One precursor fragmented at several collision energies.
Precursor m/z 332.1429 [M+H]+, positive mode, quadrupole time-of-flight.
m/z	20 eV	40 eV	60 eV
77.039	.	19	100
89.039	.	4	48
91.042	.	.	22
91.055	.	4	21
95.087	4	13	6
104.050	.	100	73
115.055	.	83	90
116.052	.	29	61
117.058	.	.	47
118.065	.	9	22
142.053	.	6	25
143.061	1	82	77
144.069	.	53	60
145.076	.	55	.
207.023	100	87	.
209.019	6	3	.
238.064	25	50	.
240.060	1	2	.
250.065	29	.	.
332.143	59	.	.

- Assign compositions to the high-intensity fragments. 250.065 C11H12N3O2S+; 238.064 C10H12N3O2S+; 145.076 C9H9N2+; 144.069 C9H8N2+; 143.061 C9H7N2+; 142.053 C9H6N2+; 116.052 C5H10NS+; 95.087 C7H11+
- Molecular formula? C17H21N3O2S
- Output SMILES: CN(C(C1CC1)C1CC1)S(=O)(=O)c1cnn(-c2ccccc2)c1
